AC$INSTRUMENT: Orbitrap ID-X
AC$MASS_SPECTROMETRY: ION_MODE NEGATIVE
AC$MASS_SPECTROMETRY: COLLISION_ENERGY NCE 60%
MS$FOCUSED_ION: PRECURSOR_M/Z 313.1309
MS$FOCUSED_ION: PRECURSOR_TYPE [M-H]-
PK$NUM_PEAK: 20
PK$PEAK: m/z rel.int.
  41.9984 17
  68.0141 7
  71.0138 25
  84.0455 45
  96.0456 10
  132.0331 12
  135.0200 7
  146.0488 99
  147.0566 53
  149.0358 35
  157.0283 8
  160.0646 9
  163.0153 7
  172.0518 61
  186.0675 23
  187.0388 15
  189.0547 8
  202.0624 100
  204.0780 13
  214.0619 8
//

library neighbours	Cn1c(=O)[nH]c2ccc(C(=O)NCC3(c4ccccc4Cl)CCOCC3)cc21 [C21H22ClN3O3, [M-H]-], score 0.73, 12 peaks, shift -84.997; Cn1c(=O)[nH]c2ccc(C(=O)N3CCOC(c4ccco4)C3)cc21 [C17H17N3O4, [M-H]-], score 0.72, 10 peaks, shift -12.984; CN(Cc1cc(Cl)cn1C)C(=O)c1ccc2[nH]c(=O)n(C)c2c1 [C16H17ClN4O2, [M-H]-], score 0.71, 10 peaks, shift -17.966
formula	C16H18N4O3
fragments	202.0624 C10H8N3O2-; 172.0518 C9H6N3O-; 146.0488 C8H6N2O-
diagnostic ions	41.9984 = cyanate
smiles	CCc1nocc1CN(C)C(=O)c1ccc2[nH]c(=O)n(C)c2c1
